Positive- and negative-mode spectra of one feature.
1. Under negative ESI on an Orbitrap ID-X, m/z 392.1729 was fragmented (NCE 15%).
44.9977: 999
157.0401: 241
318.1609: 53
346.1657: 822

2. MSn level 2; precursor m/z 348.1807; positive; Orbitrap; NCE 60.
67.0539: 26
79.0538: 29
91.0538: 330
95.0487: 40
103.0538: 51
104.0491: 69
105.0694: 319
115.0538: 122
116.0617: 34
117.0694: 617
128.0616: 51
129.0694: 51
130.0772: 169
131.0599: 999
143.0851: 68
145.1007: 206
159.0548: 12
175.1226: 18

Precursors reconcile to 347.1747 from 392.1729 as [M+HCOO]-; 347.1734 from 348.1807 as [M+H]+.
Proposed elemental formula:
C20H21N5O
Write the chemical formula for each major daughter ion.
from the [M+H]+ precursor, 145.1007 C11H13+, 130.0772 C10H10+, 117.0694 C9H9+, 105.0694 C8H9+, 91.0538 C7H7+
Connectivity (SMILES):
CCC1c2ccccc2CCN1C(=O)Cc1ccc(-n2cnnn2)cc1
